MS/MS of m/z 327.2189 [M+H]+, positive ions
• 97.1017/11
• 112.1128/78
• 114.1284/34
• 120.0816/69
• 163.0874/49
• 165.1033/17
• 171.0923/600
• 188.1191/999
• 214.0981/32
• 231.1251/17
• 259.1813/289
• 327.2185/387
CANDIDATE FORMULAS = C16H27FN4O2 (-0.6 ppm), C19H26N4O (+2.9 ppm), C15H31FO6 (+3.5 ppm), C15H32ClFN2O2 (-6.2 ppm), C16H30N4OS (-7.4 ppm); 19 CHNOPSFCl formulas within 10 ppm
FORMULA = C19H26N4O
SMILES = N(C(=O)NCc1cccc(Cn2cccn2)c1)C1CCCC1(C)C
INSTRUMENT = Bruker timsTOF Pro 2
COLLISION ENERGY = 20 eV
CCS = 180.4
